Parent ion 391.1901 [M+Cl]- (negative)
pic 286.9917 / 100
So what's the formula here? C20H28N4O2. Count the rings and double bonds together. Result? 9. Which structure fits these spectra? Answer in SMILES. CCn1ncc2cc(C(=O)NC3CCC4(CCOCC4)CC3)c(C)nc21. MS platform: Orbitrap ID-X. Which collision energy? stepped or merged NCE 15/20/60.
